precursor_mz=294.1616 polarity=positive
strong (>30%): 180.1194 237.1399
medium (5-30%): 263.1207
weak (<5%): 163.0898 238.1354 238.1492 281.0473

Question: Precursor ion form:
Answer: [M+H]+
Question: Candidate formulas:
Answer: C8H20FN9S (-1.1 ppm), C15H20FN3O2 (+1.3 ppm), C10H20F5N3O (+5.7 ppm); 14 CHNOPSFCl formulas within 10 ppm
Question: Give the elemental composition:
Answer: C15H20FN3O2
Question: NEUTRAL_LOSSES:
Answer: CH5N (methylamine) to 263.1207
Question: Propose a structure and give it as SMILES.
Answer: CNC(=O)NCC(=O)N1CCCC1Cc1cccc(F)c1
Question: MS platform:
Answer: Bruker timsTOF Pro 2
Question: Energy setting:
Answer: 20 eV
Question: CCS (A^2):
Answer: 161.0
